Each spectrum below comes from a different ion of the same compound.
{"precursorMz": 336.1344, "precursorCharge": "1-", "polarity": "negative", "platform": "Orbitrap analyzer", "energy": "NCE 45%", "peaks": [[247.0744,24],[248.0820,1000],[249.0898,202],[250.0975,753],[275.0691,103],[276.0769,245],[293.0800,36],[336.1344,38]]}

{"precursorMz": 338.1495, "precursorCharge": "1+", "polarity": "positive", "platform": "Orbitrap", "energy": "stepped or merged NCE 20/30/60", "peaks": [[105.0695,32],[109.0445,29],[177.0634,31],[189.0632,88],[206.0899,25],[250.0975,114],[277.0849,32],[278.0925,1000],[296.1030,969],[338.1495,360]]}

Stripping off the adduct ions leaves 337.1417 from 336.1344 as [M-H]-, 337.1422 from 338.1495 as [M+H]+.
Candidate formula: C19H19N3O3. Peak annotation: from the [M-H]- precursor, 293.0800 C16H11N3O3-, 276.0769 C16H10N3O2-, 250.0975 C15H12N3O-, 248.0820 C15H10N3O-. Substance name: PROPAN-2-YL 4-[(4-HYDROXYPHENYL)AMINO]-7-METHYL-1,8-NAPHTHYRIDINE-3-CARBOXYLATE. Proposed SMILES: Cc1ccc2c(Nc3ccc(O)cc3)c(C(=O)OC(C)C)cnc2n1.
